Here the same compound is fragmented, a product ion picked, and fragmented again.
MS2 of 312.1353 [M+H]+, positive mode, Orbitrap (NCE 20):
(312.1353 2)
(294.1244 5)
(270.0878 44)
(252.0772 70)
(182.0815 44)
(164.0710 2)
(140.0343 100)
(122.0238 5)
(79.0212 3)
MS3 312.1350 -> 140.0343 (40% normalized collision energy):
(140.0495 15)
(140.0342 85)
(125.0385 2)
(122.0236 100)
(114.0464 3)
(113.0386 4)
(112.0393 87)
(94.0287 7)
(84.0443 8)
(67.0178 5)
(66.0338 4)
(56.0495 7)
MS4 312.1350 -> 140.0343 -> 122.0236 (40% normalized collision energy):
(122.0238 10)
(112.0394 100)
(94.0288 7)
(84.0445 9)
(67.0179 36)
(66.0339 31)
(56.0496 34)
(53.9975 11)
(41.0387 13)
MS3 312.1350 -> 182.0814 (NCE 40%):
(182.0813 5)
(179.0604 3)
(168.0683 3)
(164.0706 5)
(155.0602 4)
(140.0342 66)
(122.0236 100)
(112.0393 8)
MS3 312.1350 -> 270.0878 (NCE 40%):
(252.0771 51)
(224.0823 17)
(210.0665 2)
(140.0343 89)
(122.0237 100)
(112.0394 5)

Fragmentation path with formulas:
C17H18N3O3+ -(C3H6)-> C14H12N3O3+
Formula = C17H17N3O3
Smiles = CC(C)Oc1ncccc1C(=O)Nc1ccc2c(c1)CC(=O)N2
